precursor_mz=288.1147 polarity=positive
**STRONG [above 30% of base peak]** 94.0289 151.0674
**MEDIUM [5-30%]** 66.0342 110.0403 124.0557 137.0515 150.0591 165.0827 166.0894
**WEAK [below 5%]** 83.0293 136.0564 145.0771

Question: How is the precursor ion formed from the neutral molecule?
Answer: [M+H]+
Question: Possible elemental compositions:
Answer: C7H16ClF2N7O (+0.5 ppm), C15H14FN3O2 (+1.5 ppm), C7H21N5O3S2 (-4.0 ppm), C8H19F2N5S2 (+8.5 ppm); 31 CHNOPSFCl formulas within 10 ppm
Question: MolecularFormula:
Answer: C15H14FN3O2
Question: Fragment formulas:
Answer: 165.0827 C9H10FN2+, 151.0674 C8H8FN2+, 137.0515 C7H6FN2+, 110.0403 C6H5FN+, 94.0289 C5H4NO+
Question: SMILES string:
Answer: CN1CCN(C(=O)c2ncccc2O)c2ccc(F)cc21
Question: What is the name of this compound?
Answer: 2-(6-fluoro-4-methyl-1,2,3,4-tetrahydroquinoxaline-1-carbonyl)pyridin-3-ol
Question: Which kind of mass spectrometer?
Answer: Bruker timsTOF Pro 2
Question: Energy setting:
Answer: 60 eV
Question: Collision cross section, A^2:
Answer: 159.4
